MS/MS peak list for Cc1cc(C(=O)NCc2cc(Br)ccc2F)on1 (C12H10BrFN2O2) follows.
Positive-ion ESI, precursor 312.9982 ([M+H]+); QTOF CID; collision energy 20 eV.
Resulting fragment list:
- dominant: 186.9556 [C7H5BrF+]
- intermediate: 110.0236 [C5H4NO2+] 139.0502 [C6H7N2O2+] 312.9979 [C12H11BrFN2O2+]
